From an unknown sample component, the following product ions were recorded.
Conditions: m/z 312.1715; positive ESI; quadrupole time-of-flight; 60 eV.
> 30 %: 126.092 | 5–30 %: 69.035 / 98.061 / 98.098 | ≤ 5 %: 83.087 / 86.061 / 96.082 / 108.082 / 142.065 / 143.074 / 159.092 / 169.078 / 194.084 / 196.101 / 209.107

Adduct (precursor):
[M+H]+
Exact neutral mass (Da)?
311.1634
Which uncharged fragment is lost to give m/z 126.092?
C11H10N2O
Molecular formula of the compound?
C18H21N3O2
double_bond_equivalents:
10
Structural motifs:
amide, lactam, benzene ring, pyridine
Propose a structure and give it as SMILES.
CCC(C(=O)Nc1cc(C)cc2cccnc12)N1CCCC1=O
